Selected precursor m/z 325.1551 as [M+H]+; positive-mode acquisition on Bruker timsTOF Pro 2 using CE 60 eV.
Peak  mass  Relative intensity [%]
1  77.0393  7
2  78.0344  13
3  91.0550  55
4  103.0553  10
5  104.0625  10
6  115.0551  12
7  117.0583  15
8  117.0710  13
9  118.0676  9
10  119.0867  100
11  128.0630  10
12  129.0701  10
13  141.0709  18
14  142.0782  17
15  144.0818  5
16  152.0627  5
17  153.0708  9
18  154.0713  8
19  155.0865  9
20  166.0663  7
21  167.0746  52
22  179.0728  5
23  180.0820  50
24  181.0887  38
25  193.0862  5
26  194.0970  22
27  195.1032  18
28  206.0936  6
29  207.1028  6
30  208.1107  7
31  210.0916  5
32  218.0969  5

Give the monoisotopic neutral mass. 324.1474
Formula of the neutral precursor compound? C19H20N2O3
Annotated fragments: 167.0746 C12H9N+; 142.0782 C11H10+; 141.0709 C11H9+; 119.0867 C9H11+; 91.0550 C7H7+
Resolved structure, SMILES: Cc1ccc(CN(C(=O)c2cc(C(=O)O)ccn2)C2CC2)cc1C
Exam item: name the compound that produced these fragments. 2-{cyclopropyl[(3,4-dimethylphenyl)methyl]carbamoyl}pyridine-4-carboxylic acid
